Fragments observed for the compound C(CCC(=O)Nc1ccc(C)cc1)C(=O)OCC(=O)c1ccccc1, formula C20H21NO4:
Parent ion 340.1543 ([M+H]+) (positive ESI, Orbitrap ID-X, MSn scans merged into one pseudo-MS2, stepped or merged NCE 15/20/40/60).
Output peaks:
# large (30-100%)
106.065 / 134.060 / 176.107 / 204.102
# medium (5-30%)
51.023 / 77.038 / 79.054 / 91.054
